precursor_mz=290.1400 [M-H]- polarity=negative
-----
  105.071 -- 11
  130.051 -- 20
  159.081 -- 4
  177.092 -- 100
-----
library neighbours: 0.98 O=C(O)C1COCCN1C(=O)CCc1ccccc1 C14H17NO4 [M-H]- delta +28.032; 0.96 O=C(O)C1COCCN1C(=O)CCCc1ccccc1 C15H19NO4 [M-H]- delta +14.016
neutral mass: 291.1471
formula: C16H21NO4
fragments: 159.081 C11H11O-; 130.051 C5H8NO3-; 105.071 C8H9-
groups: carboxylic acid; amide; benzene ring; morpholine
smiles: Cc1ccc(CCCC(=O)N2CCOCC2C(=O)O)cc1
instrument: Bruker timsTOF Pro 2
collision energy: 40 eV
ccs: 174.1
